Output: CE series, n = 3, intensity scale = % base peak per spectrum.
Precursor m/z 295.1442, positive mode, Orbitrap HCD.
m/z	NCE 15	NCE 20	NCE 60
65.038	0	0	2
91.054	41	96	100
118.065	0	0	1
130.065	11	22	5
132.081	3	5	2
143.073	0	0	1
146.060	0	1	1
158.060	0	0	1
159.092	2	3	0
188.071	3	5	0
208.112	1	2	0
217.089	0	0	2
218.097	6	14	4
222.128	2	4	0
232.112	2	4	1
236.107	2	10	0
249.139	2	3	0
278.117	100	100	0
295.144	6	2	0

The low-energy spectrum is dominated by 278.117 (C18H16NO2+), the high-energy spectrum by 91.054 (C7H7+).
adduct: [M+H]+
fragments: 278.117 C18H16NO2+; 130.065 C9H8N+; 91.054 C7H7+
formula: C18H18N2O2
name: L-Tryptophan benzyl ester
smiles: NC(Cc1c[nH]c2ccccc12)C(=O)OCc1ccccc1
